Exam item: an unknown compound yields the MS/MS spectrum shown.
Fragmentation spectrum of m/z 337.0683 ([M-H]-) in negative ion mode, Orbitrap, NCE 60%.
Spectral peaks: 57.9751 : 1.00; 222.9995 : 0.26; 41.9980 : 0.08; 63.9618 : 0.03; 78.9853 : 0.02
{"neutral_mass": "338.0759", "fragments": "222.9995 C9H7N2OS2-; 41.9980 CNO-", "formula": "C15H18N2O3S2", "smiles": "CCOC(=O)CCCSc1nc2sc3c(c2c(=O)[nH]1)CCC3"}
